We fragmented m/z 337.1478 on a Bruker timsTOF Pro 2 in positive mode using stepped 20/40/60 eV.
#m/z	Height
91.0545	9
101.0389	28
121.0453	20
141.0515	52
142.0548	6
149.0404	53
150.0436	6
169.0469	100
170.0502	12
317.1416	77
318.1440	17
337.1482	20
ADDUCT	[M+H]+
FORMULA	C16H18F2N4O2
SMILES	O=c1nc(C2CCCN(C(=O)c3ccc(C(C)(F)F)cc3)C2)[nH][nH]1
